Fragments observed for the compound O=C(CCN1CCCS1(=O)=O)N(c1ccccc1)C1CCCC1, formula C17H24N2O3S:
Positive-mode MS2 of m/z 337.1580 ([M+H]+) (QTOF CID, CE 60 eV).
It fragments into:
(148.076 2) / (134.027 100) / (130.065 5) / (120.081 4) / (120.045 10) / (94.066 40) / (92.050 12) / (77.039 19) / (70.066 15)
CCS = 178.1
